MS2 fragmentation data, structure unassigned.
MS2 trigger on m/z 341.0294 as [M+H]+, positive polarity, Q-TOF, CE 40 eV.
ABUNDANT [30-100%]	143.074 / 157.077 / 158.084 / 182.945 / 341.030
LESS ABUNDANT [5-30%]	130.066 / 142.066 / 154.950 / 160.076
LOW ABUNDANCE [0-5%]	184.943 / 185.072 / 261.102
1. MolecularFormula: C17H13BrN2O
2. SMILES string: O=C(NCc1ccc2ncccc2c1)c1ccccc1Br
